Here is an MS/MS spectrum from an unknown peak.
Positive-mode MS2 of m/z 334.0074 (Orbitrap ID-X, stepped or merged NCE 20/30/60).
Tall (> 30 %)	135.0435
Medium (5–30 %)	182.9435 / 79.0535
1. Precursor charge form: [M+H]+
2. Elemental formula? C15H12BrNO3
3. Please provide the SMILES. O=C(NCc1ccc2c(c1)OCO2)c1cccc(Br)c1
